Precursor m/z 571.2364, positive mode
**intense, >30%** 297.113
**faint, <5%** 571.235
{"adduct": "[2M+Na]+", "formula": "C14H15FN4O", "fragments": "297.113 C14H15FN4NaO+", "instrument": "Bruker timsTOF Pro 2", "collision_energy": "20 eV", "ccs": "241.0"}
